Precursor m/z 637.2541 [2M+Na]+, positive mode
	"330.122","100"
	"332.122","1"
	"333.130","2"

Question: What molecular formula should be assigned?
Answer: C18H17N3O2
Question: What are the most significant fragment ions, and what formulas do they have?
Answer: 330.122 C18H17N3NaO2+
Question: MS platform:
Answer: Bruker timsTOF Pro 2
Question: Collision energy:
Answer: 20 eV
Question: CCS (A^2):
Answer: 264.3
